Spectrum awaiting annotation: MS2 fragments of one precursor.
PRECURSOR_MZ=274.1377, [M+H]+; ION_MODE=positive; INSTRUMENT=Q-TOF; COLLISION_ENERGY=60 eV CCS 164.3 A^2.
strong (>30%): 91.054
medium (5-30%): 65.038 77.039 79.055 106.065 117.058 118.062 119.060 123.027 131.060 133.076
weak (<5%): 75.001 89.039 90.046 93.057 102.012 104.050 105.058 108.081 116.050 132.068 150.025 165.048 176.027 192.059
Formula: C15H19N3S
Smiles: Cc1ccccc1-n1cnnc1SCC1(C)CCC1
